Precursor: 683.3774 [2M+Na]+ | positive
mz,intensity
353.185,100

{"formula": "C19H26N2O3", "fragments": "353.185 C19H26N2NaO3+", "instrument": "Bruker timsTOF Pro 2", "collision_energy": "20 eV", "ccs": "263.5"}
